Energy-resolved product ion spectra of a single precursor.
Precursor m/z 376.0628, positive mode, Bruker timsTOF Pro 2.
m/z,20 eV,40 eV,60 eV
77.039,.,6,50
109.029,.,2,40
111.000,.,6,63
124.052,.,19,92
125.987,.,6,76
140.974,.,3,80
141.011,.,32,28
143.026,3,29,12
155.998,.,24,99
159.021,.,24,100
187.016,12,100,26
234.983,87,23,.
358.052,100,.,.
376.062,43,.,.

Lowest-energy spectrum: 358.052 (C15H17ClNO5S+) on top. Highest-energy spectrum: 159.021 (C7H8ClO2+) on top.
- Ionized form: [M+H]+
- Best-fit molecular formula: C15H18ClNO6S
- Structure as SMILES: COc1cc(OC)c(S(=O)(=O)N2C3CCC2C(C(=O)O)C3)cc1Cl
